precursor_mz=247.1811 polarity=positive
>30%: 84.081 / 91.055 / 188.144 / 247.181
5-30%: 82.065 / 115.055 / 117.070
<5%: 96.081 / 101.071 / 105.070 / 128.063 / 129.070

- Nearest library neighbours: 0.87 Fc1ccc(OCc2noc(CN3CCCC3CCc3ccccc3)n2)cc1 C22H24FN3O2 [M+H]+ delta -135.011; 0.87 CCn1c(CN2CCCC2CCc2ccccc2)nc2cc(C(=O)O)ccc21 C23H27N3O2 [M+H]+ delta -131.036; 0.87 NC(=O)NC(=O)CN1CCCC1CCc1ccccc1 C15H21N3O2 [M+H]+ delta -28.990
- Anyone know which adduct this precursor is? [M+H]+
- Formulas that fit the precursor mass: C15H22N2O (+2.5 ppm), C13H27O2P (-4.2 ppm), C8H19FN8 (+8.7 ppm); 5 CHNOPSFCl formulas within 10 ppm
- Identify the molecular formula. C15H22N2O
- Top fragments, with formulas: 188.144 C13H18N+; 129.070 C10H9+; 117.070 C9H9+; 115.055 C9H7+; 91.055 C7H7+; 84.081 C5H10N+; 82.065 C5H8N+
- Index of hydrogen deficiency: 6
- Annotation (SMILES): CNC(=O)CN1CCCC1CCc1ccccc1
- Which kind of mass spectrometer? Bruker timsTOF Pro 2
- CE: stepped 20/40/60 eV
- CCS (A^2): 156.7
